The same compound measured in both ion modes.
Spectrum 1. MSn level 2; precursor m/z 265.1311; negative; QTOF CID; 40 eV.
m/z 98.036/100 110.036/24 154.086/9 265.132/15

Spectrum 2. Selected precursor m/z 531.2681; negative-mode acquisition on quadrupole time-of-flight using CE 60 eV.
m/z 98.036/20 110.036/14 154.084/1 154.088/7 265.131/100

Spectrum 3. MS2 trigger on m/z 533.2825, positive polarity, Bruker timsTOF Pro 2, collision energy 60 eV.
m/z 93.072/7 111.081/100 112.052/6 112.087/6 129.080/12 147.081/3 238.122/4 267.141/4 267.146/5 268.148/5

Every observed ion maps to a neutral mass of 266.1384 from 265.1311 as [M-H]-; 266.1377 from 531.2681 as [2M-H]-; 266.1376 from 533.2825 as [2M+H]+.
Q: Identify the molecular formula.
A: C12H18N4O3
Q: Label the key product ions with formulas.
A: from the [2M-H]- precursor, 265.131 C12H17N4O3-; 154.088 C8H12NO2-; 110.036 C4H4N3O-; 98.036 C3H4N3O-
Q: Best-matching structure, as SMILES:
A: CC1(C(=O)NCCc2n[nH]c(=O)[nH]2)CC2CCC1O2
